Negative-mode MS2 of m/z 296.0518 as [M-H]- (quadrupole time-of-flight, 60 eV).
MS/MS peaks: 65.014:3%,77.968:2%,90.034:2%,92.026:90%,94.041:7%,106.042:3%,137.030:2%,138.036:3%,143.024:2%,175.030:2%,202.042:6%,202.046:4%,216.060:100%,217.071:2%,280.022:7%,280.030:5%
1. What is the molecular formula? C12H15N3O2S2
2. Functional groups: sulfonamide; thiophene; pyrimidine
3. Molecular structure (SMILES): CC(C)(C)c1ccc(S(=O)(=O)Nc2ncccn2)s1
